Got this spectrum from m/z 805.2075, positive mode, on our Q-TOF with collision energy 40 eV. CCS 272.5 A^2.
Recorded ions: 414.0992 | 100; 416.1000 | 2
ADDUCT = [2M+Na]+
FORMULA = C19H21NO6S
FRAGMENTS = 414.0992 C19H21NNaO6S+
